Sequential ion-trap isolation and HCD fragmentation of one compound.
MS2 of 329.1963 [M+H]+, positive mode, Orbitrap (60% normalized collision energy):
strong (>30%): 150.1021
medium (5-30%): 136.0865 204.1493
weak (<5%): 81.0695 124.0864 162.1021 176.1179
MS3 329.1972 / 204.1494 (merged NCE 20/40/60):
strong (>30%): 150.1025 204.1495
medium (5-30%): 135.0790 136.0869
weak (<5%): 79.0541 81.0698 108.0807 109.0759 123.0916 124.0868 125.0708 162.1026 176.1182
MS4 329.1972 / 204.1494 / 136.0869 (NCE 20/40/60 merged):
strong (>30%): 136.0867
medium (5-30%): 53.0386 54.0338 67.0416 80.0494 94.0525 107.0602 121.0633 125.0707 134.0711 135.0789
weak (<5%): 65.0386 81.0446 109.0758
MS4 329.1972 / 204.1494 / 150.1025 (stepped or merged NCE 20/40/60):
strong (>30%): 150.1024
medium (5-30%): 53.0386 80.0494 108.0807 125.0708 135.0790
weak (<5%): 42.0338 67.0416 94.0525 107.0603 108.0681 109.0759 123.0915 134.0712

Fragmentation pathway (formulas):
C18H25N4O2+, minus C6H7NO2 gives C12H18N3+, minus C5H8 gives C7H10N3+
C18H25N4O2+, minus C6H7NO2 gives C12H18N3+, minus C4H6 gives C8H12N3+
{"formula": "C18H24N4O2", "smiles": "C1CCN(c2ncc(CC)cn2)CC1COc1cccc(OC)n1"}
